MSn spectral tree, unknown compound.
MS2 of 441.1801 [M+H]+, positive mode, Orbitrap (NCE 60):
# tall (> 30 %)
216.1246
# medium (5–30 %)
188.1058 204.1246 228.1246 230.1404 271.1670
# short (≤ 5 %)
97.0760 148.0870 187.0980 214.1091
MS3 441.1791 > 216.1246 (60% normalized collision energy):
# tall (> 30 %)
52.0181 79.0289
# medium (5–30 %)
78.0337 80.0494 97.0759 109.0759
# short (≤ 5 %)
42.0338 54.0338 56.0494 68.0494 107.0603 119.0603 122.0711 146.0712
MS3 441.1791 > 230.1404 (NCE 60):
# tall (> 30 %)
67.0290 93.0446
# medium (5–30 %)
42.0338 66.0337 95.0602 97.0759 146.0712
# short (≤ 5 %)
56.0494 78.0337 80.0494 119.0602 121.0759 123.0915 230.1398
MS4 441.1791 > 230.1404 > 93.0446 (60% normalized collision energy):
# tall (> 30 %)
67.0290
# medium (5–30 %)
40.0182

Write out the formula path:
C22H26ClN6O2+ -(C11H12ClNO2)-> C11H14N5+
C22H26ClN6O2+ -(C10H10ClNO2)-> C12H16N5+ -(C7H11N3)-> C5H5N2+
Question: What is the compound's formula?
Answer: C22H25ClN6O2
Question: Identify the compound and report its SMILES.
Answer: Cc1cc(C)n(-c2cc(N3CCN(C(=O)COc4ccc(Cl)cc4)CC3)nc(C)n2)n1
